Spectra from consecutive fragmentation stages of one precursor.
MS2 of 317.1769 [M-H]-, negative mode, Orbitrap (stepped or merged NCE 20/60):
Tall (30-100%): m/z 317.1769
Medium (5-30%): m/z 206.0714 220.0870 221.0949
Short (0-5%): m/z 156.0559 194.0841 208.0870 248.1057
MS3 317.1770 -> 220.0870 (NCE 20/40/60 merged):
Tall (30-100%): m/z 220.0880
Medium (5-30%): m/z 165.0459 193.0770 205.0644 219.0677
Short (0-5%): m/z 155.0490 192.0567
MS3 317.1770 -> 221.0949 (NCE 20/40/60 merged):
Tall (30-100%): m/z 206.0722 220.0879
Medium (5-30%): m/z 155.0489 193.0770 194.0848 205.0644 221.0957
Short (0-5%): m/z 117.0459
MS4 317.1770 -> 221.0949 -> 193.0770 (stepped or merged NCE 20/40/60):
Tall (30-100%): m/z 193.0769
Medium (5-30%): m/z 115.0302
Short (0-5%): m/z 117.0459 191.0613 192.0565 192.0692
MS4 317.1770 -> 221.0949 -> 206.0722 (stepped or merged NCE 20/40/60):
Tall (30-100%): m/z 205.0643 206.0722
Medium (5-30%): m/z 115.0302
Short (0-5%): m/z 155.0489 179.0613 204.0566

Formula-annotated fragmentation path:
C20H21N4- -(C6H11N)-> C14H10N3-
C20H21N4- -(C6H10N)-> C14H11N3- -(CH2N)-> C13H9N2-
C20H21N4- -(C6H10N)-> C14H11N3- -(CH3)-> C13H8N3-
formula: C20H22N4
smiles: CCCc1cc(NC2CCCC2)n2c(nc3ccccc32)c1C#N
